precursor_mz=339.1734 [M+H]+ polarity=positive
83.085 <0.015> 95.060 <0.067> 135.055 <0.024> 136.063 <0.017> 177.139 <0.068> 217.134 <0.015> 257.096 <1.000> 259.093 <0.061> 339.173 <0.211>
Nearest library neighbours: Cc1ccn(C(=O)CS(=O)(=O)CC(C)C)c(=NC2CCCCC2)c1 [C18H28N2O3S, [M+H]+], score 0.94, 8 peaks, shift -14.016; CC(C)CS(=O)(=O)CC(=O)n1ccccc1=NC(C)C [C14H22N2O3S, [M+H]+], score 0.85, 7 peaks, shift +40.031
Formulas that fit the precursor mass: C15H28F2N2S2 (-0.2 ppm), C17H26N2O3S (-0.9 ppm), C13H22N8OS (+7.1 ppm), C17H26F4S (-8.9 ppm); 45 CHNOPSFCl formulas within 10 ppm
What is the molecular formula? C17H26N2O3S
Give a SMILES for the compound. O=C(CS(=O)(=O)CC(C)C)n1ccccc1=NC1CCCCC1
Which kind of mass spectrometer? Bruker timsTOF Pro 2
Which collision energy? 20 eV
Collision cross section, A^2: 180.7
